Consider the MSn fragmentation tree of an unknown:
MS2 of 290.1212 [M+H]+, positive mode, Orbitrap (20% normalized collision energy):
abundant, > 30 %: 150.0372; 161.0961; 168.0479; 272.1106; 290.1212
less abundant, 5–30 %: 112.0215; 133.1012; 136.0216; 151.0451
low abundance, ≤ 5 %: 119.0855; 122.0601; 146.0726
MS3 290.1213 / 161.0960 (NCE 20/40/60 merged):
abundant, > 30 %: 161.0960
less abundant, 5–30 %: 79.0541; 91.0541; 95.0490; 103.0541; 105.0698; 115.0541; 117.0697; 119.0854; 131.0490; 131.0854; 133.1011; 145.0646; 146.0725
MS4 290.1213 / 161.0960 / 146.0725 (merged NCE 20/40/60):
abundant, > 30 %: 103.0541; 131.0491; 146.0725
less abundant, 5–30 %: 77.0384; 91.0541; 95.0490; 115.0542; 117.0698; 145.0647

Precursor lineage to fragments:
C16H20NO2S+, minus C5H7NOS gives C11H13O+, minus CH3 gives C10H10O+
Formula: C16H19NO2S
Smiles: c1(OCC(O)CSc2ccccn2)c(C)cccc1C
